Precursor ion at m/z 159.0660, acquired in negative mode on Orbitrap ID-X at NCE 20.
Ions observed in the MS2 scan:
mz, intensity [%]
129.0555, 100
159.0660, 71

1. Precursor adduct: [M-H]-
2. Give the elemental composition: C7H12O4
3. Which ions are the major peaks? 129.0555 C6H9O3-
4. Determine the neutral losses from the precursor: CH2O (formaldehyde) to 129.0555
5. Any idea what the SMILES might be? O=C(O)C1(CO)CCOCC1
